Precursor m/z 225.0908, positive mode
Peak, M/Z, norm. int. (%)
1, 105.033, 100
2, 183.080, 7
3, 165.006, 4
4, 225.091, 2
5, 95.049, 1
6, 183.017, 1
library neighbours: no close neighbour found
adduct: [M+H]+
formula: C15H12O2
fragments: 105.033 C7H5O+
diagnostic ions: 105.033 = benzoyl
groups: ketone; phenol; benzene ring
smiles: O=C(C=Cc1ccccc1O)c1ccccc1
name: 2-Hydroxychalcone
instrument: Orbitrap ID-X
collision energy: NCE 20
